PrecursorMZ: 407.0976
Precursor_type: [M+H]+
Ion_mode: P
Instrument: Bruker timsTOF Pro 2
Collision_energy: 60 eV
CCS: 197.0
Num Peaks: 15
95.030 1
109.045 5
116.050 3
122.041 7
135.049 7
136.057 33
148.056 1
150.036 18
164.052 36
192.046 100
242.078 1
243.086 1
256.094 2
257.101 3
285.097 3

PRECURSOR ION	C20H18ClF2N2O3+
FORMULA	C20H17ClF2N2O3
GROUPS	amide; lactam; benzene ring; morpholine; aryl fluoride; aryl chloride
SMILES	O=C1CCc2cc(C(=O)N3CCOC(c4ccc(F)c(Cl)c4)C3)c(F)cc2N1
NAME	6-[2-(3-chloro-4-fluorophenyl)morpholine-4-carbonyl]-7-fluoro-1,2,3,4-tetrahydroquinolin-2-one
